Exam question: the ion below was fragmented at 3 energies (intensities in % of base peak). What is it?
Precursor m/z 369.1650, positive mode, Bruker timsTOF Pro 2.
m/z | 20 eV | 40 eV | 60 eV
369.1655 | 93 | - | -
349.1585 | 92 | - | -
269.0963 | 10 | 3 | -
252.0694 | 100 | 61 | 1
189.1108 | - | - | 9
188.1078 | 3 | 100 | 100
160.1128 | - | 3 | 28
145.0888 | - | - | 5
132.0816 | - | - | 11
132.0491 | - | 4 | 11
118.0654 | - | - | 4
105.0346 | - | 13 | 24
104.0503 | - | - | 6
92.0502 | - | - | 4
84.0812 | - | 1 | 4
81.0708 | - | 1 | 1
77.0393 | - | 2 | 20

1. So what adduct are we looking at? [M+H]+
2. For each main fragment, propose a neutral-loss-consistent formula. 349.1585 C18H25N2O3S+, 252.0694 C12H14NO3S+, 132.0816 C6H11FNO+, 132.0491 C5H10NOS+
3. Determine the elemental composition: C18H25FN2O3S
4. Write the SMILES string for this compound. O=C(NC1CCCCC1F)c1ccc(S(=O)(=O)N2CCCCC2)cc1
